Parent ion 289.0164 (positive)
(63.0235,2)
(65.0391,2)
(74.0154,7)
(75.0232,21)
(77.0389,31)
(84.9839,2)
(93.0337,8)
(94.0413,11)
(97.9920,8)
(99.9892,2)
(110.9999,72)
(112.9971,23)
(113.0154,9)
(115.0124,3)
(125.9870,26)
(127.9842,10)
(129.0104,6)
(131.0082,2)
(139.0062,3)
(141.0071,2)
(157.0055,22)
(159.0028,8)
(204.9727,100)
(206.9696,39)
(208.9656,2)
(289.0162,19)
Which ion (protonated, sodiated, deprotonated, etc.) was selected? [M+H]+
How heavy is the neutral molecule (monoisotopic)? 288.0084
Possible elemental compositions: C9H9ClN4O3S (+2.6 ppm), C8H11Cl2FN2O4 (+3.9 ppm), C7H11ClFN2O5P (+4.5 ppm), C10H8O10 (-9.1 ppm); 58 CHNOPSFCl formulas within 10 ppm
Give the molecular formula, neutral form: C9H9ClN4O3S
Interpreted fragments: 204.9727 C7H6ClO3S+, 129.0104 C6H6ClO+, 113.0154 C6H6Cl+, 110.9999 C6H4Cl+, 93.0337 C6H5O+, 77.0389 C6H5+, 75.0232 C6H3+, 74.0154 C6H2+
From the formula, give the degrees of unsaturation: 7
Annotated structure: COc1cc(Cl)ccc1S(=O)(=O)Nc1nnc[nH]1
Which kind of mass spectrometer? Bruker timsTOF Pro 2
CE: 20/40/60 eV combined
Collision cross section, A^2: 159.2
